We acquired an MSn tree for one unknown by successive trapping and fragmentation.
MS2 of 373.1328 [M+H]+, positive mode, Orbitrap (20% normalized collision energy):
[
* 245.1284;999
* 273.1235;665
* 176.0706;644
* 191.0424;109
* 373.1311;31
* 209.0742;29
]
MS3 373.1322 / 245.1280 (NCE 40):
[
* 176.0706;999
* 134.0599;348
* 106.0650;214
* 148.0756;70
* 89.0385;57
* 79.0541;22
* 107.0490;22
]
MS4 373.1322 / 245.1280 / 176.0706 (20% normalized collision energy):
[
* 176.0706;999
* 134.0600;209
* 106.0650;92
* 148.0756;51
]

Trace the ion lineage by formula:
C18H21N4O3S+, minus C4H4N2OS gives C14H17N2O2+, minus C4H7N gives C10H10NO2+
Formula	C18H20N4O3S
Smiles	CC(=O)NCc1ccc(C(=O)N2CCCC2C(=O)Nc2nccs2)cc1
